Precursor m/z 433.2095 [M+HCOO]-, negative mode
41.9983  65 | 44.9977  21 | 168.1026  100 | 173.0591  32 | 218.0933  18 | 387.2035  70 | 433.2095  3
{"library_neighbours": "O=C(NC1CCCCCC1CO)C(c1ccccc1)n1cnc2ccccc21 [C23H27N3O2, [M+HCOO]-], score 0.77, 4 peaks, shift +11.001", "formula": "C20H28N4O4", "fragments": "387.2035 C20H27N4O4-; 218.0933 C11H12N3O2-; 173.0591 C9H7N3O-; 168.1026 C9H14NO2-; 41.9983 CNO-", "smiles": "O=C(NCC1(O)CCCCCC1)Nc1ccc2nc(N3CCOCC3)oc2c1", "instrument": "Orbitrap ID-X, MSn scans merged into one pseudo-MS2", "collision_energy": "merged NCE 15/20/40/60"}
